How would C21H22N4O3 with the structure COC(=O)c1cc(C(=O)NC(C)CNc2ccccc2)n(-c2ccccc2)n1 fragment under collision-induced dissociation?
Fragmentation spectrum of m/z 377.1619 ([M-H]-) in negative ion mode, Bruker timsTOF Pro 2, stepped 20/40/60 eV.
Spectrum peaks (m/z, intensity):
116.051[100],175.088[40],201.067[14],377.163[12]
